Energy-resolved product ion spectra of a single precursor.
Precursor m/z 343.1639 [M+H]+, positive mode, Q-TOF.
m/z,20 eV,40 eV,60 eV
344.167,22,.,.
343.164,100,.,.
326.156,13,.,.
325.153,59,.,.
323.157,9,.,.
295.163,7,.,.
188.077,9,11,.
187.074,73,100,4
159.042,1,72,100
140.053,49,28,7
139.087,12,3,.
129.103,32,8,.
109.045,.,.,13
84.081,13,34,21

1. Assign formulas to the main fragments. 325.153 C17H20F3N2O+; 187.074 C10H10F3+; 129.103 C6H13N2O+; 109.045 C7H6F+; 84.081 C5H10N+
2. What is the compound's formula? C17H21F3N2O2
3. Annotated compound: 2-methyl-N-(2-oxoazepan-3-yl)-2-[3-(trifluoromethyl)phenyl]propanamide
4. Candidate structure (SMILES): CC(C)(C(=O)NC1CCCCNC1=O)c1cccc(C(F)(F)F)c1
